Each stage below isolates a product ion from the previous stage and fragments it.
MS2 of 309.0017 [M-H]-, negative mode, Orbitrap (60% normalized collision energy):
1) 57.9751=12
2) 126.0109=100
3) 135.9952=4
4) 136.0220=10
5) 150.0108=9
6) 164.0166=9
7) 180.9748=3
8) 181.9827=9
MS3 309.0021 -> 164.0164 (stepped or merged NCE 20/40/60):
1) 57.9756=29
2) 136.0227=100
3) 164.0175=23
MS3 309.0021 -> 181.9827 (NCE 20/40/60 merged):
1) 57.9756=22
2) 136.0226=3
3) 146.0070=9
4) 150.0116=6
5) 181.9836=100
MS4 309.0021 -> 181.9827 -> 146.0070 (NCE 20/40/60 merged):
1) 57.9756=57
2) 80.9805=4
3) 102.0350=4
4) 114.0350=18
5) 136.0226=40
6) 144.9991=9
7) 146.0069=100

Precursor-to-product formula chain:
C14H11Cl2N2S- -(C6H6ClN)-> C8H5ClNS- -(ClH)-> C8H4NS-
Which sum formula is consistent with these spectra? C14H12Cl2N2S
Annotation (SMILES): S=C(NCc1cccc(Cl)c1)Nc1ccc(Cl)cc1
